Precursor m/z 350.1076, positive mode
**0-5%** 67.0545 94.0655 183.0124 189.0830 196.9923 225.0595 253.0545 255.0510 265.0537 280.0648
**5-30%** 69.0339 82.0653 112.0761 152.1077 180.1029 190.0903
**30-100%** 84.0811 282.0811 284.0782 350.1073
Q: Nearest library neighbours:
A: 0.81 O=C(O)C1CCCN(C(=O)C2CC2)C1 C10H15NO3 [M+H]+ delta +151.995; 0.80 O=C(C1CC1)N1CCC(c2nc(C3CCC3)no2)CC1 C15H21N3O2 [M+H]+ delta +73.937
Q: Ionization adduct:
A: [M+H]+
Q: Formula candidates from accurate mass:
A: C18H21ClNO2P (+1.4 ppm), C16H22Cl2FNO2 (-2.4 ppm), C17H17ClFN3O2 (+2.8 ppm), C17H20ClN3OS (-3.5 ppm), C9H23N3O7S2 (+7.4 ppm); 85 CHNOPSFCl formulas within 10 ppm
Q: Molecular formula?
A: C17H17ClFN3O2
Q: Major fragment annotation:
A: 282.0811 C13H14ClFN3O+, 253.0545 C12H11ClFN2O+, 190.0903 C11H11FN2+, 112.0761 C6H10NO+, 84.0811 C5H10N+, 82.0653 C5H8N+, 69.0339 C4H5O+
Q: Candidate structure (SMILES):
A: c1ccc(-c2noc(C3CCCN(C(=O)C4CC4)C3)n2)c(F)c1Cl
Q: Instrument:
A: Bruker timsTOF Pro 2
Q: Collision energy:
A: 20/40/60 eV combined
Q: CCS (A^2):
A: 174.3
